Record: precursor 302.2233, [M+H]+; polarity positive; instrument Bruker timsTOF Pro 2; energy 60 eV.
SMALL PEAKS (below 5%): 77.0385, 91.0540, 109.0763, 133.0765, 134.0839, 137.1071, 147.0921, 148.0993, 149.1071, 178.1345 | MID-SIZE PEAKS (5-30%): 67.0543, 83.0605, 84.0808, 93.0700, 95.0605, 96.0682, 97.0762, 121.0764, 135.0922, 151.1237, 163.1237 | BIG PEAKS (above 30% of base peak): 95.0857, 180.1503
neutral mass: 301.2154
precursor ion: C18H28N3O+
formula: C18H27N3O
groups: amide; piperidine; imidazole
name: 1-{bicyclo[2.2.1]heptane-2-carbonyl}-3-[(1-methyl-1H-imidazol-2-yl)methyl]piperidine
smiles: Cn1ccnc1CC1CCCN(C(=O)C2CC3CCC2C3)C1
